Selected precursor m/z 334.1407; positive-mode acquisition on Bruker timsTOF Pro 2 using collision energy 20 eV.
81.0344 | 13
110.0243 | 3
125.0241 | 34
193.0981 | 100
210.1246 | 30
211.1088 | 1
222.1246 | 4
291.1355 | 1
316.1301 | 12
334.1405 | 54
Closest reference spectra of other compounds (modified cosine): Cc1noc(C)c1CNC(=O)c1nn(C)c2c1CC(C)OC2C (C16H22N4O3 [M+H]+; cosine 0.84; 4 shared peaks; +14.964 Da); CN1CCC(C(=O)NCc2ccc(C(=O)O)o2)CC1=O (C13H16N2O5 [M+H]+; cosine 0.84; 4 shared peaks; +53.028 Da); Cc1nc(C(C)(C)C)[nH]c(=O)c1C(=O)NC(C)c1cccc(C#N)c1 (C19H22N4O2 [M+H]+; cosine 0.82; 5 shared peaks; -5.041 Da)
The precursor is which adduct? [M+H]+
Give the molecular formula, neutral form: C16H19N3O5
Top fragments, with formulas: 316.1301 C16H18N3O4+, 210.1246 C10H16N3O2+, 193.0981 C10H13N2O2+, 125.0241 C6H5O3+, 81.0344 C5H5O+
Best-matching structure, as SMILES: Cc1nc(C(C)(C)C)[nH]c(=O)c1C(=O)NCc1ccc(C(=O)O)o1
